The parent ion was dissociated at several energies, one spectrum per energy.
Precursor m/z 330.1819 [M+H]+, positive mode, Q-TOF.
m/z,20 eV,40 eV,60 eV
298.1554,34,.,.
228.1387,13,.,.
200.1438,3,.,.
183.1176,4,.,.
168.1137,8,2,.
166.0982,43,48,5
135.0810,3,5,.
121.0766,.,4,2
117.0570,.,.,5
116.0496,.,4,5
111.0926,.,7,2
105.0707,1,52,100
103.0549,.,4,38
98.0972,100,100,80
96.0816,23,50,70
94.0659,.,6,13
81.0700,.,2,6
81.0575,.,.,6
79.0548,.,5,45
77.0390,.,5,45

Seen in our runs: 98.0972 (C6H12N+) tops the low-energy scan, 105.0707 (C8H9+) tops the high-energy scan.
{"formula": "C18H23N3O3", "smiles": "COCc1cccc(CC(=O)N2CCCCCC2c2ncon2)c1"}
